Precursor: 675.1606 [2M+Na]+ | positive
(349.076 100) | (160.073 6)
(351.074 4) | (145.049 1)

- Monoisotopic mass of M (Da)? 326.0849
- Which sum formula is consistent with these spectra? C13H15FN4O3S
- Assign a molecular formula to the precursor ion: C26H30F2N8NaO6S2+
- SMILES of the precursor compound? COc1ccc(S(=O)(=O)N2c3ncnn3CCC2C)cc1F
- Name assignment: 4-(3-fluoro-4-methoxybenzenesulfonyl)-5-methyl-4H,5H,6H,7H-[1,2,4]triazolo[1,5-a]pyrimidine
- Instrument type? Bruker timsTOF Pro 2
- CE: 40 eV
- CCS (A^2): 248.2
